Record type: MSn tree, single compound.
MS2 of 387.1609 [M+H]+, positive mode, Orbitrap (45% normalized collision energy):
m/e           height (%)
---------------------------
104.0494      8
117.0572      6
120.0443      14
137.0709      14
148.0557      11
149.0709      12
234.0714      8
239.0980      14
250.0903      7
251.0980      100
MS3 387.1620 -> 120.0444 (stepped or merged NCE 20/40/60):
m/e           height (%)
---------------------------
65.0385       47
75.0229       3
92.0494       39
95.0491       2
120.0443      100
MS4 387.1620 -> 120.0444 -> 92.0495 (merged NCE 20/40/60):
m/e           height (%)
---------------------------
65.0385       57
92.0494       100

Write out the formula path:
C23H20FN4O+ -(C16H14FN3)-> C7H6NO+ -(CO)-> C6H6N+
FORMULA: C23H19FN4O
SMILES: O=C(Cc1cccnc1)NCc1cn(-c2ccccc2)nc1-c1ccc(F)cc1
